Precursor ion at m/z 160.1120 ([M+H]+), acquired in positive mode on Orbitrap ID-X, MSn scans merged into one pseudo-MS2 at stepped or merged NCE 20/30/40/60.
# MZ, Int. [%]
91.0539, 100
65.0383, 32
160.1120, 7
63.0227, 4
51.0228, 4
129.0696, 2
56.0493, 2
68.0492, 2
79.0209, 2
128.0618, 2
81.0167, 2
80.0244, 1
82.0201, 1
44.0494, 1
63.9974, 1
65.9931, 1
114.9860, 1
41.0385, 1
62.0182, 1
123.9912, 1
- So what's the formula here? C11H13N
- Identify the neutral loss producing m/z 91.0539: C4H7N
- Please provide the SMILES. C#CCN(C)Cc1ccccc1
- Which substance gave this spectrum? pargyline
